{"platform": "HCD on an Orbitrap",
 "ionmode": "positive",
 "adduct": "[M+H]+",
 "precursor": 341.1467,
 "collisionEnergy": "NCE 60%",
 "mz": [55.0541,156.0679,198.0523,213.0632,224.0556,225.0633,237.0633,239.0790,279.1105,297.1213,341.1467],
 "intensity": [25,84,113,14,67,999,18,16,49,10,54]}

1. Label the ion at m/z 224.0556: C11H7F3N2+
2. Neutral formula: C17H19F3N2O2
3. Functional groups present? alcohol; aniline nitrogen; benzene ring; pyridine; piperidine; trifluoromethyl
4. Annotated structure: OCCOC1CCN(c2ccnc3cc(C(F)(F)F)ccc23)CC1
